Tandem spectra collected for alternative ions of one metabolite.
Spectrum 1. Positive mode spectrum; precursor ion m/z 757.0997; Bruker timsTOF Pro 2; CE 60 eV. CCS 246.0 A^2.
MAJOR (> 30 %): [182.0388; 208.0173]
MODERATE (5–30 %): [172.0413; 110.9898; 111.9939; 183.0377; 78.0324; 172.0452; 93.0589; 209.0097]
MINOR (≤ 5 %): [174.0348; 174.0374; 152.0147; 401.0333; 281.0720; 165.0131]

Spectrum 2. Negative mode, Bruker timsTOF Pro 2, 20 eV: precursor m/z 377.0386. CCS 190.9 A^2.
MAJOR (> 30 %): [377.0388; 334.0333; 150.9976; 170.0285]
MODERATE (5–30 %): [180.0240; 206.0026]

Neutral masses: 378.0462 from 757.0997 as [2M+H]+, 378.0459 from 377.0386 as [M-H]-.
{"formula": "C15H14N4O4S2", "fragments": "from the [2M+H]+ precursor, 208.0173 C8H6N3O2S+; 182.0388 C7H8N3OS+; 110.9898 C5H3OS+; 93.0589 C6H7N+", "smiles": "c1ccc(S(C)(=O)=O)cc1NC(=O)NCc1noc(-c2cccs2)n1"}
